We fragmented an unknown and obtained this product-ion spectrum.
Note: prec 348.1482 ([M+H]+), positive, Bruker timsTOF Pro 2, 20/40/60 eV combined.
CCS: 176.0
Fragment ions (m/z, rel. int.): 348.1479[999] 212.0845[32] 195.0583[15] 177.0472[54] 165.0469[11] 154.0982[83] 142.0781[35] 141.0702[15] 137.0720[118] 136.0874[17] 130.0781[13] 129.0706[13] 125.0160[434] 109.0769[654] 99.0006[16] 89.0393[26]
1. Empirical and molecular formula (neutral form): C18H22ClN3O2
2. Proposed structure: Cc1n[nH]c(C)c1CC(=O)NC1(Cc2ccc(Cl)cc2)CCOC1
